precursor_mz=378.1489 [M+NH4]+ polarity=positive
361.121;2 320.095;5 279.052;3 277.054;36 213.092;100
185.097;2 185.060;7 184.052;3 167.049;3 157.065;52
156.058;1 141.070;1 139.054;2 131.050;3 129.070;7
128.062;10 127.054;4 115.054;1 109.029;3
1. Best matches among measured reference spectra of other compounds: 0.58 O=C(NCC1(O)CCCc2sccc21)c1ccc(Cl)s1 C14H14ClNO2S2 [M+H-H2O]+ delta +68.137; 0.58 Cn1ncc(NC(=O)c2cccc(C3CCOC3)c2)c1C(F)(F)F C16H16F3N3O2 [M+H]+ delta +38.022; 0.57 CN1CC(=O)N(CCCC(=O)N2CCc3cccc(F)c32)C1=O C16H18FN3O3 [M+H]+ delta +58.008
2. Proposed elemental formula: C18H20N2O4S
3. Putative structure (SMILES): CCOc1ccc(Oc2ccc(S(=O)(=O)NC(C)CC#N)cc2)cc1
4. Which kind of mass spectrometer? Bruker timsTOF Pro 2
5. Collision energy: stepped 20/40/60 eV
6. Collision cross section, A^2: 201.9
